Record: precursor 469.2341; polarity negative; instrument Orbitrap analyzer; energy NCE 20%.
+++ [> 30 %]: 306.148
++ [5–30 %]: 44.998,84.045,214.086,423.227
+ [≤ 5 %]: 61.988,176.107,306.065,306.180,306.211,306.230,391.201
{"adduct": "[M+HCOO]-", "candidate_formulas": "C25H32N2O4 (-0.7 ppm), C26H33FN2S (+2.5 ppm), C22H33FN2O5 (-3.4 ppm); 40 CHNOPSFCl formulas within 5 ppm", "formula": "C25H32N2O4", "fragments": "423.227 C25H31N2O4-, 44.998 CHO2-", "neutral_losses": "CH2O2 (formic acid from the adduct) to 423.227", "rdbe": "11", "smiles": "COC(=O)CCCNC(=O)C(Cc1ccccc1)NC(=O)c1ccc(C(C)(C)C)cc1"}
